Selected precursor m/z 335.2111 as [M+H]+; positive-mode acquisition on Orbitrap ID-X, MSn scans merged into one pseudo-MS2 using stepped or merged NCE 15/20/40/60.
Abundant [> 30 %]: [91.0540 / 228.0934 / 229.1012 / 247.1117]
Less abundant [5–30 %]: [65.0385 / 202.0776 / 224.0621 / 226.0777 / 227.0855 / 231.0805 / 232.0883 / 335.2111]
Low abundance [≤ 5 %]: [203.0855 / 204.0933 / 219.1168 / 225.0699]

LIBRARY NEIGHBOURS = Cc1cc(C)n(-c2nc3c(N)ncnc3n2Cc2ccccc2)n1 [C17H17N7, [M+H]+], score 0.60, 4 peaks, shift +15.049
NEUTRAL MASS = 334.2045
CANDIDATE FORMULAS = C14H27F5N2O (-1.6 ppm), C22H26N2O (-2.1 ppm), C14H28ClFN6 (-2.9 ppm), C9H25F3N8O2 (-4.3 ppm); 9 CHNOPSFCl formulas within 5 ppm
FORMULA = C22H26N2O
PRECURSOR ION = C22H27N2O+
FRAGMENTS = 247.1117 C18H15O+, 229.1012 C18H13+, 228.0934 C18H12+, 227.0855 C18H11+, 91.0540 C7H7+
DIAGNOSTIC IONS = 91.0540 = benzyl/tropylium
SMILES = CN(C)CCNCc1c(OCc2ccccc2)ccc2ccccc12
